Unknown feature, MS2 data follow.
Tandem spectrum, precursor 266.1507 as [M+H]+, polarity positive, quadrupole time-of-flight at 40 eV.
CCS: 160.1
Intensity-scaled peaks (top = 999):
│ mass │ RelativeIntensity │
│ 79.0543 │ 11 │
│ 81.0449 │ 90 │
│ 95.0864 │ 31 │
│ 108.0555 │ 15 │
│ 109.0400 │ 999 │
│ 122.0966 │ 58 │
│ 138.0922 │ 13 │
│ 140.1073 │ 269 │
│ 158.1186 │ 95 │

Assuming [M+H]+, what neutral mass results? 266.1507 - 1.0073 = 265.1434 Da.
Even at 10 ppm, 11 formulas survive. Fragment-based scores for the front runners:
C10H20FN3O4 -1.4 ppm, 25%
C13H19N3O3 +2.9 ppm, 100%
C11H24NO4P -3.3 ppm, 25%
C7H20N7O2P +6.8 ppm, 30%
C7H20N7O2P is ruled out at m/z 158.1186, a fragment that C13H19N3O3 explains as C8H16NO2+.
Assigned: C13H19N3O3; ppm error +2.9; rings + double bonds 6.
Assign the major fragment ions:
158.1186 C8H16NO2+, loss of C5H4N2O
140.1073 C8H14NO+, loss of C5H6N2O2
122.0966 C8H12N+, loss of C5H8N2O3
109.0400 C5H5N2O+, loss of C8H15NO2
81.0449 C4H5N2+, loss of C9H15NO3
Cleaved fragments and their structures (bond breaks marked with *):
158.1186 *N1CCCCC1CCC(=O)O
109.0400 *C(=O)c1c[nH]c(C)n1
81.0449 *c1c[nH]c(C)n1
Record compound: 3-[1-(2-methyl-1H-imidazole-4-carbonyl)piperidin-2-yl]propanoic acid [C13H19N3O3] Cc1nc(C(=O)N2CCCCC2CCC(=O)O)c[nH]1
